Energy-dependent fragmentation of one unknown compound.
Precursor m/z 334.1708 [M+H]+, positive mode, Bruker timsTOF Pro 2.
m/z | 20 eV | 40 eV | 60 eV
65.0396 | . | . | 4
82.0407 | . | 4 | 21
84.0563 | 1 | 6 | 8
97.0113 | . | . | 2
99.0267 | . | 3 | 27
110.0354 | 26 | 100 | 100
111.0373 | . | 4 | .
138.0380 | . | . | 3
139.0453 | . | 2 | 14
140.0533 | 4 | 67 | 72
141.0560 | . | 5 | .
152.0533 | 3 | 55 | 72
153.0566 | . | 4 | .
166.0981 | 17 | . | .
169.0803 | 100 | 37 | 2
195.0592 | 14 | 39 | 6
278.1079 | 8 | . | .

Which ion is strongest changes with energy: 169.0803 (C8H13N2S+) at the low end, 110.0354 (C4H4N3O+) at the high end.
1. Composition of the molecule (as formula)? C16H23N5OS
2. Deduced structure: CC(C)(C)n1nccc1NC(=O)NCCc1nc2c(s1)CCC2
